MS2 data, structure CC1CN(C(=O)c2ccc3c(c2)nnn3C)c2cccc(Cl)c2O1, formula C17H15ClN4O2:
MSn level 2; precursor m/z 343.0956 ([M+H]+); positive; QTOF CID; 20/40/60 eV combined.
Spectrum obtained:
mass = 104.0500 rel = 8 ion = C7H6N+, mass = 132.0462 rel = 13 ion = C8H6NO+, mass = 133.0642 rel = 54 ion = C9H9O+, mass = 160.0517 rel = 14, mass = 273.0541 rel = 3 ion = C13H10ClN4O+, mass = 301.0498 rel = 7 ion = C14H10ClN4O2+, mass = 343.0972 rel = 100 ion = C17H16ClN4O2+
Collision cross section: 182.6
